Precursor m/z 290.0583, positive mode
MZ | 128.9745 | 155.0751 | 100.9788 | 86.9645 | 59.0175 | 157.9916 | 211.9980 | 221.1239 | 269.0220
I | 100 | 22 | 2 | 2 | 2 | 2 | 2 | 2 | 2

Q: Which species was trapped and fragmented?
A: [M+H-CH3OH]+
Q: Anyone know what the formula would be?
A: C16H16ClNO4
Q: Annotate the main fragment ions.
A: 155.0751 C11H9N+, 128.9745 C5H2ClO2+
Q: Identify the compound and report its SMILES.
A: COC(=O)CCN(C(=O)c1ccoc1Cl)c1ccccc1C
Q: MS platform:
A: Bruker timsTOF Pro 2
Q: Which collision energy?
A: 40 eV
Q: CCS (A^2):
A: 159.4
